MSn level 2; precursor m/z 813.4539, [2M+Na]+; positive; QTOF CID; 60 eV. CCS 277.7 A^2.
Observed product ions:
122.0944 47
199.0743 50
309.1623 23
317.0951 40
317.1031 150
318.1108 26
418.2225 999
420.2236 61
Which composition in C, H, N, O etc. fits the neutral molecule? C22H29N5O2. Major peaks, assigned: 418.2225 C22H29N5NaO2+; 317.1031 C18H13N4O2+; 122.0944 C6H13NNa+. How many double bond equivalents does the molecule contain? 11. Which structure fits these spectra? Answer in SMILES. CCCN(C(=O)c1ccccc1NCc1cc(-c2cnn(C)c2C)no1)C(C)C. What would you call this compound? 2-({[3-(1,5-dimethyl-1H-pyrazol-4-yl)-1,2-oxazol-5-yl]methyl}amino)-N-(propan-2-yl)-N-propylbenzamide.
